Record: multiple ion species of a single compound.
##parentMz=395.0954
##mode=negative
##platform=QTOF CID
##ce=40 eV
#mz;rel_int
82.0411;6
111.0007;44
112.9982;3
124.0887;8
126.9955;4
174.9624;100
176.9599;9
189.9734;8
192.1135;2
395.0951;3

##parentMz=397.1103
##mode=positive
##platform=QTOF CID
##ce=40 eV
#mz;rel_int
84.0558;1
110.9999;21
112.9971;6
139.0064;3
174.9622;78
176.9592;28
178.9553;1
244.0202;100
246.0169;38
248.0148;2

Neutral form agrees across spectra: 396.1027 from 395.0954 as [M-H]-; 396.1030 from 397.1103 as [M+H]+.
1. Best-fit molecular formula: C17H21ClN4O3S
2. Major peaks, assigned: from the [M+H]+ precursor, 244.0202 C10H11ClNO2S+, 174.9622 C6H4ClO2S+, 110.9999 C6H4Cl+
3. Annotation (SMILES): CC(C)n1nccc1NC(=O)C1CCCN1S(=O)(=O)c1ccc(Cl)cc1
